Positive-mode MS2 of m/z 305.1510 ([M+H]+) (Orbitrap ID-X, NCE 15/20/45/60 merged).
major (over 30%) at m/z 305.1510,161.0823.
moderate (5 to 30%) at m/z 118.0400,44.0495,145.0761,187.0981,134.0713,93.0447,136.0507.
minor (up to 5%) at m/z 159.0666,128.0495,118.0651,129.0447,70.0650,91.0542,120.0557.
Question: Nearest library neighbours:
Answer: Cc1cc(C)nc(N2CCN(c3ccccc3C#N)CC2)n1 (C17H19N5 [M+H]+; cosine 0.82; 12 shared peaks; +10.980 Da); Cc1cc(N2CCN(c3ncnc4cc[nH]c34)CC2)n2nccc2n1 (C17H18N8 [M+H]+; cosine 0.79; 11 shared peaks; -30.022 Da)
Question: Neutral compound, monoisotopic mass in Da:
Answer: 304.1436
Question: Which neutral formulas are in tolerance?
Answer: C17H16N6 (+0.3 ppm), C9H17F5N6 (+0.8 ppm), C13H21FN2O5 (+0.9 ppm), C9H20N8O2S (+2.4 ppm), C10H22F2N2O6 (-2.9 ppm); 15 CHNOPSFCl formulas within 5 ppm
Question: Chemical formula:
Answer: C17H16N6
Question: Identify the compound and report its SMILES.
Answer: N#Cc1ccccc1N1CCN(c2ncnc3[nH]ccc23)CC1
